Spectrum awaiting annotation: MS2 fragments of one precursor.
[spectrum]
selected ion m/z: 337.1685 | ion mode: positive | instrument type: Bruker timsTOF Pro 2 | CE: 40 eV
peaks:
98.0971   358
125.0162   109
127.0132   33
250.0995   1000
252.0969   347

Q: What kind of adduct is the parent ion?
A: [M+H]+
Q: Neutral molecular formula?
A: C18H25ClN2O2
Q: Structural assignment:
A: O=C(Cc1ccccc1Cl)N1CCCCC1CN1CCOCC1
